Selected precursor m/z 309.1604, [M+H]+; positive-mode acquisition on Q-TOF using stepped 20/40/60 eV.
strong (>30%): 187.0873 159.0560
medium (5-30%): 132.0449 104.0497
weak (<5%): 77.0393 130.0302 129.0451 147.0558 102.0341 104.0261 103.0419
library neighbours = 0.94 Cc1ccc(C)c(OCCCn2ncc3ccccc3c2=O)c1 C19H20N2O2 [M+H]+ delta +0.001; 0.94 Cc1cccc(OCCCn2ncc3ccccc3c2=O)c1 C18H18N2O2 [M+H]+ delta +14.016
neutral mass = 308.1525
candidate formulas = C19H20N2O2 (+2.1 ppm), C9H18F2N8O2 (+3.4 ppm), C14H21ClN6 (+4.9 ppm); 26 CHNOPSFCl formulas within 10 ppm
formula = C19H20N2O2
precursor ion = C19H21N2O2+
fragments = 187.0873 C11H11N2O+; 159.0560 C9H7N2O+; 130.0302 C8H4NO+; 77.0393 C6H5+
smiles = Cc1ccc(OCCCn2ncc3ccccc3c2=O)cc1C
name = 2-[3-(3,4-dimethylphenoxy)propyl]-1,2-dihydrophthalazin-1-one
